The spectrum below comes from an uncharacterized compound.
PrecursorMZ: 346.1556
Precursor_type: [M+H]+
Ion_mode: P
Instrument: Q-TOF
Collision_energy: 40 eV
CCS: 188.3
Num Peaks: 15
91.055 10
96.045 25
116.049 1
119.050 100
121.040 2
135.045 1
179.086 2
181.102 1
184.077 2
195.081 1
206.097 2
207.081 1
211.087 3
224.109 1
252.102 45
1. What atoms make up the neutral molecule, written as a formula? C21H19N3O2
2. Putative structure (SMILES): c1cc(CNC(=O)c2ccccc2C)cc(C(=O)Nc2ccncc2)c1
